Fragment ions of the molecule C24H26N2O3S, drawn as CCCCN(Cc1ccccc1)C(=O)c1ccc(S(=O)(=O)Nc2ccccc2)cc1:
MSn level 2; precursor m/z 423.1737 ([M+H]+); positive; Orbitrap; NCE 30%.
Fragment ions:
mass/charge:
91.0540,183.1045
I(rel):
999,122
annotation:
C7H7+,-
